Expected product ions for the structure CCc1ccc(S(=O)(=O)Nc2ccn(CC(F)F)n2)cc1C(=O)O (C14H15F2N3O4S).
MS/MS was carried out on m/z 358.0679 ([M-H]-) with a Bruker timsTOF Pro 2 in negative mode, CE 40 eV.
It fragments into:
81.034/29
105.072/103
106.042/24
146.054/282
167.017/41
168.025/58
169.033/999
184.044/59
294.072/64
